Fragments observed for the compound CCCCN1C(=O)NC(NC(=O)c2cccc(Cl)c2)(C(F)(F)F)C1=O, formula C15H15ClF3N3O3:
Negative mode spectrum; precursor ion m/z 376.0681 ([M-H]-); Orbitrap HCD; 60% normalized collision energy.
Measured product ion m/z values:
#;mass;height;assignment
1;41.9980;100;CNO-
2;68.9950;30;
3;154.0053;13;
4;178.0096;9;
5;179.0004;11;
6;213.9861;72;
